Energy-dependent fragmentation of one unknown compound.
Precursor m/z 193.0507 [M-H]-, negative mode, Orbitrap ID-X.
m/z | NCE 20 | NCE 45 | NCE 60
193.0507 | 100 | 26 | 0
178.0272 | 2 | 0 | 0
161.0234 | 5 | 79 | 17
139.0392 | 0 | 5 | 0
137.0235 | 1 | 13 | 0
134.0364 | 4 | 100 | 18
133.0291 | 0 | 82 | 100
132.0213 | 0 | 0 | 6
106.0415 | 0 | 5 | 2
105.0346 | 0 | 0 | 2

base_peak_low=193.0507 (C10H9O4-); base_peak_high=133.0291 (C8H5O2-)
Give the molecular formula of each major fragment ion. 161.0234 C9H5O3-, 134.0364 C8H6O2-, 133.0291 C8H5O2-. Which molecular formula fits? C10H10O4. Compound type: Phenylpropanoids and polyketides / Cinnamic acids and derivatives. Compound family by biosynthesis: Shikimates and Phenylpropanoids; Phenylpropanoids (C6-C3); Cinnamic acids and derivatives. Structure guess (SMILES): COC(=O)C=Cc1ccc(O)c(O)c1. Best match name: Methyl caffeate. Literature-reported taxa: Actaea racemosa, Phellodendron chinense, Phellodendron amurense, among others.
